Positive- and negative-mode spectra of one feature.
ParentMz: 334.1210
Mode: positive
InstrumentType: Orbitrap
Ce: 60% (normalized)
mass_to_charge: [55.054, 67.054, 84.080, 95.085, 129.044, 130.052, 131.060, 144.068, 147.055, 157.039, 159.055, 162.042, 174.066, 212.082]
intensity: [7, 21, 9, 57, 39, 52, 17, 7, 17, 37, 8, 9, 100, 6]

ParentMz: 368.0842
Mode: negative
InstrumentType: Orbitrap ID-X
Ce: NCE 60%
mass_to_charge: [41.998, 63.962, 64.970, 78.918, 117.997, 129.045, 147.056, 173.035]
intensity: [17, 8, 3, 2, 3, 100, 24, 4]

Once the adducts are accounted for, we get 333.1137 from 334.1210 as [M+H]+, 333.1148 from 368.0842 as [M+Cl]-.
1. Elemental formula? C16H19N3O3S
2. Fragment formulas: from the [M+H]+ precursor, 174.066 C9H8N3O+, 157.039 C9H5N2O+, 130.052 C8H6N2+, 129.044 C8H5N2+, 95.085 C7H11+
3. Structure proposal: CC1(C)CC(NC(=O)c2ccnc3ccncc23)CCS1(=O)=O
